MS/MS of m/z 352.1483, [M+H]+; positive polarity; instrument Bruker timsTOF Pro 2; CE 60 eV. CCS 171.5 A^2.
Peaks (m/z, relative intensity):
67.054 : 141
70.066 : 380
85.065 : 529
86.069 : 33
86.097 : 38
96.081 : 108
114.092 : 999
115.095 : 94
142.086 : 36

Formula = C14H20F3N3O4
Smiles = O=C(CN1CCCCC(O)C1=O)N1CCN(CC(F)(F)F)C(=O)C1
